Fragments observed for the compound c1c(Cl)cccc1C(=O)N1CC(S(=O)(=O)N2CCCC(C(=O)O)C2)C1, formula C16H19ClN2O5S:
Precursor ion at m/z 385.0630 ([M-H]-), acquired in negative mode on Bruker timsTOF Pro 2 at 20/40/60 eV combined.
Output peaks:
mz_array = [111.0005, 148.0439, 154.0066, 193.0298, 194.0379, 209.0486, 277.1118, 341.0735, 385.0631]
intensity_array = [2, 8, 6, 3, 3, 3, 58, 90, 100]
label = ["C6H4Cl-", "C5H10NO2S-", "C7H5ClNO-", "", "C10H9ClNO-", "", "", "C15H18ClN2O3S-", "C16H18ClN2O5S-"]
CCS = 186.7
